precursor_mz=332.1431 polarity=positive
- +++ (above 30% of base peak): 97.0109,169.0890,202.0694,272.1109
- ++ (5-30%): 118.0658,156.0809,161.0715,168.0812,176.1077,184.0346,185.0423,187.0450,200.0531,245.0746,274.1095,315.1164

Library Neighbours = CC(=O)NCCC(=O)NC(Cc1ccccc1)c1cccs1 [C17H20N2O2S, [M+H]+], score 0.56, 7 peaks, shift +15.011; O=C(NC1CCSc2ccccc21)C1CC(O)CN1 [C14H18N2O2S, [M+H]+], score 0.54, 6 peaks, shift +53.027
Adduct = [M+H]+
Neutral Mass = 331.1354
Formula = C17H21N3O2S
Precursor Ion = C17H22N3O2S+
Smiles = CCCC(=O)Nc1cccc(CNC(=O)NCc2cccs2)c1
Name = N-{3-[({[(thiophen-2-yl)methyl]carbamoyl}amino)methyl]phenyl}butanamide
Instrument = Bruker timsTOF Pro 2
Collision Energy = 20/40/60 eV combined
Ccs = 173.6
